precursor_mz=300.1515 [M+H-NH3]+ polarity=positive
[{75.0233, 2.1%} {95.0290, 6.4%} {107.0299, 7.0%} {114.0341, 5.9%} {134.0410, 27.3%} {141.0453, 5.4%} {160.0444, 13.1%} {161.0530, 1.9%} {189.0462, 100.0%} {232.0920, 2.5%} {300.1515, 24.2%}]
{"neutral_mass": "316.1699", "formula": "C17H21FN4O", "precursor_ion": "C17H19FN3O+", "name": "1-{1-[1-(2-fluorophenyl)-1H-pyrazole-3-carbonyl]piperidin-3-yl}ethan-1-amine", "smiles": "CC(N)C1CCCN(C(=O)c2ccn(-c3ccccc3F)n2)C1", "instrument": "Bruker timsTOF Pro 2", "collision_energy": "stepped 20/40/60 eV", "ccs": "168.7"}
